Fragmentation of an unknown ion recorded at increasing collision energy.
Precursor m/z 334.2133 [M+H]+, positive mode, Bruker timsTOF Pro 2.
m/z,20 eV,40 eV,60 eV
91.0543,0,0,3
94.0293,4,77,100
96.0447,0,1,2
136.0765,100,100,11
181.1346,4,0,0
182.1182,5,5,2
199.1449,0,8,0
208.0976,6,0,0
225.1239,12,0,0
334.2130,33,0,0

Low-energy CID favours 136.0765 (C8H10NO+), whereas high-energy CID favours 94.0293 (C5H4NO+).
1. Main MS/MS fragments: 225.1239 C11H17N2O3+; 136.0765 C8H10NO+; 94.0293 C5H4NO+
2. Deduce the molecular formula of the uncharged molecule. C18H27N3O3
3. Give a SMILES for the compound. CC(C)n1cccc1C(=O)N1CCC(C2OCCC2C(N)=O)CC1
